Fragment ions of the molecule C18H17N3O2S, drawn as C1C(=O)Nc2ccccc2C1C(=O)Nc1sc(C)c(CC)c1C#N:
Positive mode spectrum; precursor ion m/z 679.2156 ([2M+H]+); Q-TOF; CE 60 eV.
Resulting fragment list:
(128.0500, 7) <C9H6N+>,
(146.0605, 100) <C9H8NO+>,
(167.0644, 5) <C8H11N2S+>,
(174.0554, 2) <C10H8NO2+>,
(195.0591, 7) <C9H11N2OS+>
CCS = 239.3
